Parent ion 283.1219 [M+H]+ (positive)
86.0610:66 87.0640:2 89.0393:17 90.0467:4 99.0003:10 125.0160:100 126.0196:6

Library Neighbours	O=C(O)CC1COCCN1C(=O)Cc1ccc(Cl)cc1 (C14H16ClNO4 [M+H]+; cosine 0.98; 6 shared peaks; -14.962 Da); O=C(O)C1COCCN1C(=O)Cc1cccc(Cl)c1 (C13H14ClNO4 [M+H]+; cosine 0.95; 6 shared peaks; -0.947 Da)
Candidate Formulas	C14H19ClN2O2 (+4.0 ppm), C10H23N2O3PS (-7.4 ppm), C17H15FN2O (-7.9 ppm), C12H23FO2S2 (+8.1 ppm); 26 CHNOPSFCl formulas within 10 ppm
Formula	C14H19ClN2O2
Precursor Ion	C14H20ClN2O2+
Fragments	125.0160 C7H6Cl+, 89.0393 C7H5+, 86.0610 C4H8NO+
Smiles	N1CCOCC1C(=O)N(CC)Cc1ccccc1Cl
Instrument	Bruker timsTOF Pro 2
Collision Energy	60 eV
